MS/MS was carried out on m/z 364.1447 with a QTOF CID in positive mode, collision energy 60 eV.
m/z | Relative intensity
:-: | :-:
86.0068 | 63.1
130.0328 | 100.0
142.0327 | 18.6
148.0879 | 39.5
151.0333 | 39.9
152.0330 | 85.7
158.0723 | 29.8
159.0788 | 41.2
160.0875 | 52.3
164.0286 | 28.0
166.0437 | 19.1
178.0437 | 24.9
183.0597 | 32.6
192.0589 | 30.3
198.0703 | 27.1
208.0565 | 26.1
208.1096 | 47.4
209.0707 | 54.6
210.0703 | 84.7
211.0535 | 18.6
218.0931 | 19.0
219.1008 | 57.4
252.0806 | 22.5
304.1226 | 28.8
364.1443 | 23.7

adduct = [M+H]+
fragments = 304.1226 C14H18N5OS+; 183.0597 C8H11N2OS+; 151.0333 C7H7N2S+
formula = C16H21N5O3S
smiles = N1(c2nc(C)c(-c3nnc4n3CC(C(=O)OC)CC4)s2)CCOCC1
